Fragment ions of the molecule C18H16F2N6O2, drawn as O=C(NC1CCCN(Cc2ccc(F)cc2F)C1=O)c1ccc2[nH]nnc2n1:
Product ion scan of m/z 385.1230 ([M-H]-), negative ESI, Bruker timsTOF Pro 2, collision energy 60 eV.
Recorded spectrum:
**Intense [>30%]** 89.015	91.031	119.037 [C5H3N4-]
**Moderate [5-30%]** 90.023	118.029
